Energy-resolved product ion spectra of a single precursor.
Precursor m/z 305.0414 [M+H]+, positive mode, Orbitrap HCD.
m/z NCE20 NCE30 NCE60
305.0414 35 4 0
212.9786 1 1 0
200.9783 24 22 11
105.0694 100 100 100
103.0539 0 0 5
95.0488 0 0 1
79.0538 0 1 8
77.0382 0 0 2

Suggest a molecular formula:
C14H12N2O2S2
Candidate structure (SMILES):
Cc1ccc(CSc2nc3[nH]c(O)cc(=O)c3s2)cc1
